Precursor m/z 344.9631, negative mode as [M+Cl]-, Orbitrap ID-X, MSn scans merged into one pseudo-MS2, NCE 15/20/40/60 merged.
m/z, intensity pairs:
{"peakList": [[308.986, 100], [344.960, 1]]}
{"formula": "C10H12Cl2N2O3S", "class": "Benzene and substituted derivatives / Benzenesulfonamides", "smiles": "CN(C)S(=O)(=O)c1cc(NC(=O)CCl)ccc1Cl"}
